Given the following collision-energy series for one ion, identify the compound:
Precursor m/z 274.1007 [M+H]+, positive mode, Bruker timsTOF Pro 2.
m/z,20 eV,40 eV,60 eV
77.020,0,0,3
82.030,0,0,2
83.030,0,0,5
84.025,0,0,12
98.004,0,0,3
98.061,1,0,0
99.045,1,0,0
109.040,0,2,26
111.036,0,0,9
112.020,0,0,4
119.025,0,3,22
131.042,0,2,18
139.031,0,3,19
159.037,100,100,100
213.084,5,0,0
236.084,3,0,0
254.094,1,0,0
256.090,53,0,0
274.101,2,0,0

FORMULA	C11H13F2N3O3
SMILES	Cn1ncc(C(=O)NCC2(C(=O)O)CC2)c1C(F)F
